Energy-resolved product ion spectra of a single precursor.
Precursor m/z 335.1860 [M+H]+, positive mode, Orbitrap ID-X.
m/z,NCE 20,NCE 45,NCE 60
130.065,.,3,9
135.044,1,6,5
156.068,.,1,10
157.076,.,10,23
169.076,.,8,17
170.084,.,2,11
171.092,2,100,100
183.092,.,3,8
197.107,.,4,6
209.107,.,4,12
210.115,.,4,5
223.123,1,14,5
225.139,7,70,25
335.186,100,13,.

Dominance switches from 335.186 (C20H23N4O+) to 171.092 (C11H11N2+) across the collision energy range.
Which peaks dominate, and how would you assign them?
225.139 C15H17N2+; 223.123 C15H15N2+; 209.107 C14H13N2+; 171.092 C11H11N2+; 170.084 C11H10N2+; 169.076 C11H9N2+; 157.076 C10H9N2+; 156.068 C10H8N2+
Which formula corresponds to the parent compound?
C20H22N4O
Best-matching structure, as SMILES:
O(CC1CCCN(c2ccnc3ccccc23)C1)c1ncc(C)cn1
